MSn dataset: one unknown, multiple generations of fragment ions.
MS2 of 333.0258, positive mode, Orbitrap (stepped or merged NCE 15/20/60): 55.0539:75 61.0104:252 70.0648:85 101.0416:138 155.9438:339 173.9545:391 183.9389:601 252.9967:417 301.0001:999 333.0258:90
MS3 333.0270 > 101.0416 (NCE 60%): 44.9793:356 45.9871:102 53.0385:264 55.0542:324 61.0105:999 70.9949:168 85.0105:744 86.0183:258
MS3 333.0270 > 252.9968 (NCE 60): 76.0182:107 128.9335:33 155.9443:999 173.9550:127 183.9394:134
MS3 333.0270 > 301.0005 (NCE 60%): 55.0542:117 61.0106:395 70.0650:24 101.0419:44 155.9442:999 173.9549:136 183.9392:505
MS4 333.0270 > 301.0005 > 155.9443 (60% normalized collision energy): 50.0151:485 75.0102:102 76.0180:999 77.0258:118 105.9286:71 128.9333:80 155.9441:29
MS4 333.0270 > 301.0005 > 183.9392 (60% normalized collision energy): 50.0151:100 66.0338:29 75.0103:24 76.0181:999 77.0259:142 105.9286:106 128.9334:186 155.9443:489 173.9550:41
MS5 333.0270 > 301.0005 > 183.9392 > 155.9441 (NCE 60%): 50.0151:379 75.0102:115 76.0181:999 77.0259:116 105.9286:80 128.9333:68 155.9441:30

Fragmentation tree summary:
C12H18BrN2O2S+ -(C7H9BrN2O2)-> C5H9S+
C12H18BrN2O2S+ -(C2H8OS)-> C10H10BrN2O+
C12H18BrN2O2S+ -(CH4O)-> C11H14BrN2OS+ -(C6H11NOS)-> C5H3BrN+
C12H18BrN2O2S+ -(CH4O)-> C11H14BrN2OS+ -(C5H11NS)-> C6H3BrNO+ -(CO)-> C5H3BrN+
adduct: [M+H]+
formula: C12H17BrN2O2S
smiles: COC(CCSC)CNC(=O)c1cncc(Br)c1
